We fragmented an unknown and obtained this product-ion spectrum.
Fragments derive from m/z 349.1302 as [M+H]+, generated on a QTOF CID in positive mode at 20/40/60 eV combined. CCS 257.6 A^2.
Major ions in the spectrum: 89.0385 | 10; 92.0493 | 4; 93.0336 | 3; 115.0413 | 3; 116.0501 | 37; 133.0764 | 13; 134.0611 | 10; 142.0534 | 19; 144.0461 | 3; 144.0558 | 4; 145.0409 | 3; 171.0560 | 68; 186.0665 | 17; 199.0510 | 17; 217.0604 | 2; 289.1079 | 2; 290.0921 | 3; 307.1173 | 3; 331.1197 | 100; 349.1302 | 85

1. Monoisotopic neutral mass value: 348.1222
2. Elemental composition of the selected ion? C19H17N4O3+
3. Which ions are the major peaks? 331.1197 C19H15N4O2+, 199.0510 C11H7N2O2+, 171.0560 C10H7N2O+, 142.0534 C9H6N2+, 116.0501 C8H6N+
4. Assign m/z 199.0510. C11H7N2O2+
5. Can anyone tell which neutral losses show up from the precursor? H2O (water) to 331.1197
6. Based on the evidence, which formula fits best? C19H16N4O3
7. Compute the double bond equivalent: 14
8. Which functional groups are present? amide, benzene ring
9. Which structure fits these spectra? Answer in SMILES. CC(=O)Nc1ccc(NC(=O)c2nn(-c3ccccc3)ccc2=O)cc1
